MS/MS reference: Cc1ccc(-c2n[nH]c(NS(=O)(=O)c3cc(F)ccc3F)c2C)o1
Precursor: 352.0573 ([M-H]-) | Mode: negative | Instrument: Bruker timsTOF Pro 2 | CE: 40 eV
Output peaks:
93.016  17
113.021  100 C6H3F2-
176.983  10 C6H3F2O2S-
332.051  3 C15H11FN3O3S-
